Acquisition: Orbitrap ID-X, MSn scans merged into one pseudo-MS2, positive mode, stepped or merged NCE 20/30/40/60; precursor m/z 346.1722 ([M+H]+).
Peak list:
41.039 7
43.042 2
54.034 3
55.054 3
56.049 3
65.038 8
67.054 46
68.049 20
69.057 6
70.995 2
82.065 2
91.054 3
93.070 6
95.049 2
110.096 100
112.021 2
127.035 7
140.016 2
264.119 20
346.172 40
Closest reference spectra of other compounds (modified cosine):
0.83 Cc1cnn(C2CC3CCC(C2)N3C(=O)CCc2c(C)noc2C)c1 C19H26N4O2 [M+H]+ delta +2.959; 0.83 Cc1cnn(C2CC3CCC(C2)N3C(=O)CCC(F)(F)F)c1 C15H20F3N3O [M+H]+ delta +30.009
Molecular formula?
C19H21F2N3O
Calculated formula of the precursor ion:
C19H22F2N3O+
Propose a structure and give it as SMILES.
Cc1cnn(C2CC3CCC(C2)N3C(=O)Cc2ccc(F)cc2F)c1
